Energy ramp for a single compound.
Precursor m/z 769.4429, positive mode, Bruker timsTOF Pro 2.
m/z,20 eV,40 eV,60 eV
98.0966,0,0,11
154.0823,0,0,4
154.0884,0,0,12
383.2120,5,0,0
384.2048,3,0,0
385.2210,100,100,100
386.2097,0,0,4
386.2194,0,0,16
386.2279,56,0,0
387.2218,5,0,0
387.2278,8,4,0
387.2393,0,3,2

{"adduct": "[2M+H]+", "fragments": "98.0966 C6H12N+", "formula": "C21H28N4O3", "smiles": "O=C1NCCCCC1Cc1nc(-c2ccc(OCCN3CCCC3)cc2)no1", "name": "3-[(3-{4-[2-(pyrrolidin-1-yl)ethoxy]phenyl}-1,2,4-oxadiazol-5-yl)methyl]azepan-2-one"}
